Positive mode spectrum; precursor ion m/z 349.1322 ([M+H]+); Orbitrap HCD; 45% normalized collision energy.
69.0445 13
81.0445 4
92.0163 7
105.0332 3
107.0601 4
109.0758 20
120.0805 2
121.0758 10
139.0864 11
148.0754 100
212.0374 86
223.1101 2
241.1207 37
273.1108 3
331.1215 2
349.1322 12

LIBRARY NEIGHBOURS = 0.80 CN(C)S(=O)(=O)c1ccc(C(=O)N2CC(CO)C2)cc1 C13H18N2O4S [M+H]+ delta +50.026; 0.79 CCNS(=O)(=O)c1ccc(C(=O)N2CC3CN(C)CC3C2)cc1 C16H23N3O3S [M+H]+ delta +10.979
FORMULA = C16H20N4O3S
GROUPS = amide, sulfonamide, benzene ring, imidazole
SMILES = CN(C)S(=O)(=O)c1ccc(C(=O)N2CC(Cn3ccnc3)C2)cc1
